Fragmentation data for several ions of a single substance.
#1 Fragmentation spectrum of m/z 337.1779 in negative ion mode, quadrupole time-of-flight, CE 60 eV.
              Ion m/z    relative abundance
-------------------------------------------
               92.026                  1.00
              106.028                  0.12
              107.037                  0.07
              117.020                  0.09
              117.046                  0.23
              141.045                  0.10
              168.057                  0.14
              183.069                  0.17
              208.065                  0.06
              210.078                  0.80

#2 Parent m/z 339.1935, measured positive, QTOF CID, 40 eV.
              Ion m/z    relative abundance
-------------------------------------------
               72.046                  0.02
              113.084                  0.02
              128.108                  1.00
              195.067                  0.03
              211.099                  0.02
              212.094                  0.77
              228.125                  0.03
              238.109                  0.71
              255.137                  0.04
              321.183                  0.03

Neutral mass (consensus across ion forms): 338.1852 from 337.1779 as [M-H]-; 338.1862 from 339.1935 as [M+H]+
Anyone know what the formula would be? C18H22N6O
Which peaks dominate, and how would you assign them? from the [M-H]- precursor, 210.078 C11H8N5-, 117.020 C5HN4-
Proposed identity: 2,2-dimethyl-N-{2-[(9-phenyl-9H-purin-6-yl)amino]ethyl}propanamide
Structure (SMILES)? CC(C)(C)C(=O)NCCNc1ncnc2c1ncn2-c1ccccc1
